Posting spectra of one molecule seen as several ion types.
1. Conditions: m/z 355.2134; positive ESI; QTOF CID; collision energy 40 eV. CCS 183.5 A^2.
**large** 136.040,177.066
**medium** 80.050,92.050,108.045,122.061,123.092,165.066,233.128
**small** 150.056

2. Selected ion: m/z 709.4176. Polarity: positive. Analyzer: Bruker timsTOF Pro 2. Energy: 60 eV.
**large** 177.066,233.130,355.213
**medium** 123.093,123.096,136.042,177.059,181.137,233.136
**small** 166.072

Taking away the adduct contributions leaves 354.2061 from 355.2134 as [M+H]+; 354.2052 from 709.4176 as [2M+H]+.
Question: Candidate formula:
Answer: C20H26N4O2
Question: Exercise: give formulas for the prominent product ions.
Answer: from the [2M+H]+ precursor, 181.137 C10H17N2O+; 136.042 C7H6NO2+; 123.093 C7H11N2+
Question: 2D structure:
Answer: n1ccccc1CN(C)C1CCCN(C(=O)c2cc(C)nc(O)c2)CC1
